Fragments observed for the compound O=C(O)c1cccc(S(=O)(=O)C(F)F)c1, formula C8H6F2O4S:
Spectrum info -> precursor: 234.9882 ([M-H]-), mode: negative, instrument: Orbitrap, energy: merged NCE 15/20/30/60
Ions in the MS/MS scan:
114.9666  999 <CHF2O2S->, 63.9619  575 <O2S->, 141.0010  315, 234.9877  194 <C8H5F2O4S->, 125.0061  154
